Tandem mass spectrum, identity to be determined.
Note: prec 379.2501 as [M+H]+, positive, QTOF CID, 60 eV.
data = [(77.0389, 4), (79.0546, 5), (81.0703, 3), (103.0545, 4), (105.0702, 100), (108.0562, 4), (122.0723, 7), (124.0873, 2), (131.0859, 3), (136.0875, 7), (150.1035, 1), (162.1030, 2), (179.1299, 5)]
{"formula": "C23H30N4O", "smiles": "Cc1cccc(C2(C(=O)N3CCCN(c4cccnn4)CC3)CCCCC2)c1", "name": "1-[1-(3-methylphenyl)cyclohexanecarbonyl]-4-(pyridazin-3-yl)-1,4-diazepane"}
